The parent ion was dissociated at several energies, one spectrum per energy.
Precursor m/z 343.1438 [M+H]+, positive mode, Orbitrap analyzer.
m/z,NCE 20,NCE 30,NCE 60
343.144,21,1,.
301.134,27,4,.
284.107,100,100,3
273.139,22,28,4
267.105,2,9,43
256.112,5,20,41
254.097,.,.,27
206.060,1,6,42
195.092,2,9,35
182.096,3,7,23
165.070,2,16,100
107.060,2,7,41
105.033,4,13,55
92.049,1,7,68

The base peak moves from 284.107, C20H14NO+, at the lowest energy to 165.070, C13H9+, at the highest.
- Assign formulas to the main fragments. 301.134 C20H17N2O+; 284.107 C20H14NO+; 273.139 C19H17N2+; 267.105 C20H13N+; 256.112 C19H14N+; 254.097 C19H12N+; 206.060 C14H8NO+; 182.096 C13H12N+
- Based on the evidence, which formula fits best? C22H18N2O2
- Putative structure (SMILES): CC1=NN(c2ccccc2)C(=O)C(c2ccccc2)(c2ccccc2)O1
